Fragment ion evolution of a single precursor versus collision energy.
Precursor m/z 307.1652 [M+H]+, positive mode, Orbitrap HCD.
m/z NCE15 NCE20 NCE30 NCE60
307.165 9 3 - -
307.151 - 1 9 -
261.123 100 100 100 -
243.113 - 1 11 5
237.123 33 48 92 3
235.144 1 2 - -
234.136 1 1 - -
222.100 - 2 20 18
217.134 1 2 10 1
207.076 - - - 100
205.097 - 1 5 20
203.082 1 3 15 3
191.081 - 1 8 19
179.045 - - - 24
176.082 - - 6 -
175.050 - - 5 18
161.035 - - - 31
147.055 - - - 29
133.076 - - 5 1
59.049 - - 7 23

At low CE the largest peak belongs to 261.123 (C14H17N2O3+); by high CE, 207.076 (C10H11N2O3+) is largest.
Provide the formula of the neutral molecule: C16H22N2O4. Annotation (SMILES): CCOC(=O)Nc1ccc2c(c1)N(CC)C(=O)C(C)(C)CO2.
